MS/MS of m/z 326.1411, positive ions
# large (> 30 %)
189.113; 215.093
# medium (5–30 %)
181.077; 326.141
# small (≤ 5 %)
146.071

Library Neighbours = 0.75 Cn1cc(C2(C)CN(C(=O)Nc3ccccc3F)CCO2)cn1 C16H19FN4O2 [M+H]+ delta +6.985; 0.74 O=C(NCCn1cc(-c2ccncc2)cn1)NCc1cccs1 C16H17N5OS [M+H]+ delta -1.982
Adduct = [M+H]+
Formula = C17H16FN5O
Precursor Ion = C17H17FN5O+
Fragments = 215.093 C11H11N4O+, 189.113 C10H13N4+, 181.077 C9H10FN2O+
Rdbe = 12
Smiles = O=C(NCCn1ccc(-c2ccccn2)n1)Nc1ccc(F)cc1
Instrument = Orbitrap ID-X
Collision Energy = 20% (normalized)
